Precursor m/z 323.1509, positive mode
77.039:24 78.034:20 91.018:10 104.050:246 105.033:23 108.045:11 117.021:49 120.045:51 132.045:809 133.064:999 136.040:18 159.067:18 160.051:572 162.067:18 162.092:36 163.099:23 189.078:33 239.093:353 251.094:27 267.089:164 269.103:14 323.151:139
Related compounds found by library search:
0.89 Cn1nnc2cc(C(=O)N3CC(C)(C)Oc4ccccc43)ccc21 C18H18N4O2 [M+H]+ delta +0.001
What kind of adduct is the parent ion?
[M+H]+
Possible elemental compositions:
C12H23ClF4N2O (+0.4 ppm), C18H18N4O2 (+2.0 ppm), C15H22ClF3N2 (+3.9 ppm), C11H15FN10O (+6.8 ppm), C16H17F3N4 (+9.6 ppm); 39 CHNOPSFCl formulas within 10 ppm
What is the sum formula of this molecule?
C18H18N4O2
Assign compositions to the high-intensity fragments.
160.051 C8H6N3O+, 133.064 C9H9O+, 132.045 C8H6NO+
What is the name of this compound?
2-ethyl-4-(1-methyl-1H-1,2,3-benzotriazole-5-carbonyl)-3,4-dihydro-2H-1,4-benzoxazine
What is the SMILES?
CCC1CN(C(=O)c2ccc3c(c2)nnn3C)c2ccccc2O1
MS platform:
Bruker timsTOF Pro 2
CE:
40 eV
Collision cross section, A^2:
180.1
